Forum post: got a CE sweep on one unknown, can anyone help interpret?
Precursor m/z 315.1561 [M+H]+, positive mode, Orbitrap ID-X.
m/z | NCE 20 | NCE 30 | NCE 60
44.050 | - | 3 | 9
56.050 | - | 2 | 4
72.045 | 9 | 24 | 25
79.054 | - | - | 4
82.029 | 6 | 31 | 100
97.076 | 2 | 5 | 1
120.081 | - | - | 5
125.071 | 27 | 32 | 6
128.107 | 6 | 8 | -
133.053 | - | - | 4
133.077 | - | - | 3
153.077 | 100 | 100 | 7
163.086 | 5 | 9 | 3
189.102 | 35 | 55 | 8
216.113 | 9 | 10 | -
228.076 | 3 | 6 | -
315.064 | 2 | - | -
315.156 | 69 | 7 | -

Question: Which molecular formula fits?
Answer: C15H18N6O2
Question: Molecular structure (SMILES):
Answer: Cc1nn(CCNC(=O)c2cn(C)nn2)c(C)c1-c1ccco1
